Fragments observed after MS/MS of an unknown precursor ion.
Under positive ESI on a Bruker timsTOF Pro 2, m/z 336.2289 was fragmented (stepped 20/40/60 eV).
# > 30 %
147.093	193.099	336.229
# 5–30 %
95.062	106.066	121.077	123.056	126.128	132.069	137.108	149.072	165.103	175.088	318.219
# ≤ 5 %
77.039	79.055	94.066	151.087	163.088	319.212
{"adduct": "[M+H]+", "fragments": "193.099 C10H13N2O2+, 175.088 C10H11N2O+, 165.103 C9H13N2O+, 149.072 C8H9N2O+, 147.093 C9H11N2+, 137.108 C8H13N2+, 123.056 C6H7N2O+, 106.066 C7H8N+", "formula": "C18H29N3O3", "rdbe": "6", "smiles": "n1(C)cc(C(=O)NCC(O)C2CCCCC2)c(C2CCOCC2)n1"}
